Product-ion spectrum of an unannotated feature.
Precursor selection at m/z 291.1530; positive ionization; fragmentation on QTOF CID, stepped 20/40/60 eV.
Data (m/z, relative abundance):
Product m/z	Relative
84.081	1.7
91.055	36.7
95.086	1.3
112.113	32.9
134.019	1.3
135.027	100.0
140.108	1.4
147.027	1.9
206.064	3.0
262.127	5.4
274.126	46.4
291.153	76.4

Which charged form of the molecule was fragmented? [M+H]+. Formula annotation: C16H22N2OS. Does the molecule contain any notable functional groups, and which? amide, primary amine, thioether, benzene ring, piperidine. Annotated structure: CC(N)C1CCCN(C(=O)C2CSc3ccccc32)C1.
